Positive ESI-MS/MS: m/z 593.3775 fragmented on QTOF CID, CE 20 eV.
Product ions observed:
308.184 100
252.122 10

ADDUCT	[2M+Na]+
FORMULA	C15H27NO4
RDBE	3
GROUPS	ester; amide; methoxy; piperidine
SMILES	COC1CN(C(=O)C(C)C(=O)OC(C)(C)C)CCC1C
